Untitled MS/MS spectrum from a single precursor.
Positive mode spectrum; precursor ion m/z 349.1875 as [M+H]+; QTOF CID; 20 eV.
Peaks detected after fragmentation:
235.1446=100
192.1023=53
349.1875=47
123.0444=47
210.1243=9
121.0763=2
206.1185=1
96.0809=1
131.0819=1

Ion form [M+H]+; neutral M computed as 349.1875 - 1.0073 = 348.1802.
Formula: C17H24N4O4, +1.3 ppm, RDBE 8 (one of 38 candidates at 10 ppm).
How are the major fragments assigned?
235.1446 C13H19N2O2+, loss of C4H6N2O2
210.1243 C10H16N3O2+, loss of C7H9NO2
192.1023 C11H14NO2+, loss of C6H11N3O2
123.0444 C7H7O2+, loss of C10H18N4O2
Compound: COCc1nc(CN2CCC(NC(=O)c3cc(C)oc3C)CC2)no1; Formula: C17H24N4O4
